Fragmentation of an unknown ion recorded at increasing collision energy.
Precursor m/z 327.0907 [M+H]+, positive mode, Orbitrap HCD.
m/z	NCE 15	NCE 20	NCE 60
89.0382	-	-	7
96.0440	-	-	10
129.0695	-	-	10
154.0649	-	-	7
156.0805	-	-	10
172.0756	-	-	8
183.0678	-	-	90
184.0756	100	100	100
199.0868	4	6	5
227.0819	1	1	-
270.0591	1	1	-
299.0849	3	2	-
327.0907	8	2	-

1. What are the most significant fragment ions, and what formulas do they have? 184.0756 C12H10NO+; 183.0678 C12H9NO+; 156.0805 C11H10N+; 96.0440 C5H6NO+
2. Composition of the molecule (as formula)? C16H14N4O2S
3. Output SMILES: n1nsc(C(=O)NCc2cccc(Oc3ccccn3)c2)c1C
